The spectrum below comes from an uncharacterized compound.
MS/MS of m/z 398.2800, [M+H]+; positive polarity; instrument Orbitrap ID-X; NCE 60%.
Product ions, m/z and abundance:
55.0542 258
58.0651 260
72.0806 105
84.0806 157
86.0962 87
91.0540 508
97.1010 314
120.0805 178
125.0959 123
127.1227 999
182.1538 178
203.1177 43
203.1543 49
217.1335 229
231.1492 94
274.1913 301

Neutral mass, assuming [M+H]+: 398.2800 - 1.0073 = 397.2727 Da.
Exam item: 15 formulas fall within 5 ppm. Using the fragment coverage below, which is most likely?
C24H35N3O2 -0.5 ppm, 100%
C19H36ClN7 +1.6 ppm, 91%
C17H32FN9O +3.4 ppm, 100%
Coverage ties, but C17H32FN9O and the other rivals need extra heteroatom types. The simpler C24H35N3O2 is right (-0.5 ppm; RDBE 9).
Given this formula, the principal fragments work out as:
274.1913 C16H24N3O+, loss of C8H12O
217.1335 C13H17N2O+, loss of C11H19NO
182.1538 C11H20NO+, loss of C13H16N2O
127.1227 C7H15N2+, loss of C17H21NO2
120.0805 C8H10N+, loss of C16H26N2O2
97.1010 C7H13+, loss of C17H23N3O2
91.0540 C7H7+, loss of C17H29N3O2; benzyl/tropylium
58.0651 C3H8N+, loss of C21H28N2O2
55.0542 C4H7+, loss of C20H29N3O2
Q: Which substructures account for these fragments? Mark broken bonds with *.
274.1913 *N1CCCN(C2CCN(Cc3ccccc3)C2=O)CC1
120.0805 *CN(*)Cc1ccccc1
97.1010 *CC1CCCCC1
91.0540 *Cc1ccccc1
Identity: 1-benzyl-3-[4-(2-cyclohexylacetyl)-1,4-diazepan-1-yl]pyrrolidin-2-one, C24H35N3O2, structure O=C(CC1CCCCC1)N1CCCN(C2CCN(Cc3ccccc3)C2=O)CC1.
No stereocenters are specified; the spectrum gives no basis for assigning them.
